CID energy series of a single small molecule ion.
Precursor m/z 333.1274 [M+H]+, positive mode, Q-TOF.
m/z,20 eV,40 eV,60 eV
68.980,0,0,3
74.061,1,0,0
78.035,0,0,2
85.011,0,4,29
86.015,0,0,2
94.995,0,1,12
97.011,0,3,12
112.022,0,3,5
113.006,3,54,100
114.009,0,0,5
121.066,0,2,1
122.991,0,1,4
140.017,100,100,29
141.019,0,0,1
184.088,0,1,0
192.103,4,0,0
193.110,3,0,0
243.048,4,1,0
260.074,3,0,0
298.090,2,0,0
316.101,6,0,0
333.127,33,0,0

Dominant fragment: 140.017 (C6H6NOS+) at low energy, 113.006 (C5H5OS+) at high energy.
Dominant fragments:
140.017 C6H6NOS+, 113.006 C5H5OS+, 97.011 C5H5S+, 94.995 C5H3S+, 85.011 C4H5S+
State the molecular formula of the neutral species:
C17H20N2O3S
Inferred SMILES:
COc1cccc(C2CN(Cc3cc(C(N)=O)cs3)CCO2)c1
Identify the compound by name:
5-{[2-(3-methoxyphenyl)morpholin-4-yl]methyl}thiophene-3-carboxamide
